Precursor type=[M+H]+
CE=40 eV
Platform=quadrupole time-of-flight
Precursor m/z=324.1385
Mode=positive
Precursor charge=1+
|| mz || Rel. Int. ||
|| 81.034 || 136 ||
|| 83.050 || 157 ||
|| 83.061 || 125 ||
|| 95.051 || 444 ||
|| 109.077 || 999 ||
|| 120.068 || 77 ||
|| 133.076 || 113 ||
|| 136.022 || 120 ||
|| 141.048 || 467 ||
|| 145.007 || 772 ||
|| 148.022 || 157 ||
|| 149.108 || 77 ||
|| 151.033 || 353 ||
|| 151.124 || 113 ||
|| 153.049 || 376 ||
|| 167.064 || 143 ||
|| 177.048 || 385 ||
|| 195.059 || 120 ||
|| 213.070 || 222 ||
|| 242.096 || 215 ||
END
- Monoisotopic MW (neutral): 323.1304
- Formula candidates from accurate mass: C15H21N3O3S (+2.7 ppm), C20H18FNO2 (-2.9 ppm), C13H23FNO5P (+4.4 ppm), C18H17F4N (+4.7 ppm), C11H21N3O8 (-5.1 ppm); 42 CHNOPSFCl formulas within 10 ppm
- Which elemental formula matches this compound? C15H21N3O3S
- Proposed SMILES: Cn1cc(S(=O)(=O)NCCc2ccco2)c(C2CCCC2)n1
- What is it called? 3-cyclopentyl-N-[2-(furan-2-yl)ethyl]-1-methyl-1H-pyrazole-4-sulfonamide
